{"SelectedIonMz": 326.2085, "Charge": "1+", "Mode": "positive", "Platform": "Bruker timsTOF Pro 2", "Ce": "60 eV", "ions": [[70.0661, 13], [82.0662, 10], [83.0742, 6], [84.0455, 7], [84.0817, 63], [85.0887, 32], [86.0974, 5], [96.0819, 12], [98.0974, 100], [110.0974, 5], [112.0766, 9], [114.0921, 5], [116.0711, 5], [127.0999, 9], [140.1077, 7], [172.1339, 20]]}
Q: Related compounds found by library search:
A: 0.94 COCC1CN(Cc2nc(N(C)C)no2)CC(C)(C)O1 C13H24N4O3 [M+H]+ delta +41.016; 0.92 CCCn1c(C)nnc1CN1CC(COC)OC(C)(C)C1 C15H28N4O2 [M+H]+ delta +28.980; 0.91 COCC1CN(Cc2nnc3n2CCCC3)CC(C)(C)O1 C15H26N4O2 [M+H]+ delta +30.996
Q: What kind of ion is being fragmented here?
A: [M+H]+
Q: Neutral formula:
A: C16H27N3O4
Q: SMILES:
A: COCC1CN(Cc2noc(C3CCOCC3)n2)CC(C)(C)O1
